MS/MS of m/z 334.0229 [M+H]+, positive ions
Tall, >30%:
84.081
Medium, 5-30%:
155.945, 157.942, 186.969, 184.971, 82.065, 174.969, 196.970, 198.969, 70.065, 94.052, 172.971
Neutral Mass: 333.0147
Formula: C11H16BrN3O2S
Fragments: 196.970 C7H6BrN2+; 184.971 C6H6BrN2+; 172.971 C5H6BrN2+; 155.945 C5H3BrN+; 94.052 C5H6N2+; 84.081 C5H10N+; 82.065 C5H8N+; 70.065 C4H8N+
Diagnostic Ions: 70.065 = pyrrolinium (proline/pyrrolidine immonium)
Smiles: CS(=O)(=O)N1CCCC1CNc1ccc(Br)cn1
Instrument: Bruker timsTOF Pro 2
Collision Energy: 60 eV
Ccs: 161.2
